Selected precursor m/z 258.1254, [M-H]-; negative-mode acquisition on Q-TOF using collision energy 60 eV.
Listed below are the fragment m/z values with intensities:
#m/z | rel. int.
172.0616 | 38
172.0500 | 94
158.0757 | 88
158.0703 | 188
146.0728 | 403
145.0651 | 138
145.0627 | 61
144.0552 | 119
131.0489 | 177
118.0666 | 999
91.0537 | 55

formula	C14H17N3O2
smiles	Cc1n[nH]c2cc(NC(=O)C3CCCOC3)ccc12
